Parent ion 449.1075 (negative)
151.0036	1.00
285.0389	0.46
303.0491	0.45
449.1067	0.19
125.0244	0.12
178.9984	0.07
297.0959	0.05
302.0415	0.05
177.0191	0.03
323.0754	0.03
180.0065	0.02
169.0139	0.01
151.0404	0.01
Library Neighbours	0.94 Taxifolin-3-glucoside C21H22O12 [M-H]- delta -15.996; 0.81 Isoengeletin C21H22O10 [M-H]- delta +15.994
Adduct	[M-H]-
Formula	C21H22O11
Fragments	303.0491 C15H11O7-, 285.0389 C15H9O6-, 151.0036 C7H3O4-
Class	Flavonoids / Flavonoid glycosides
Np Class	Shikimates and Phenylpropanoids / Flavonoids / Dihydroflavonols
Smiles	CC1OC(OC2C(=O)c3c(O)cc(O)cc3OC2c2ccc(O)c(O)c2)C(O)C(O)C1O
Name	Astilbin
Reported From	Smilax glabra, Vitis vinifera, Hypericum perforatum and 19 more
Instrument	Orbitrap ID-X
Collision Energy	20% (normalized)
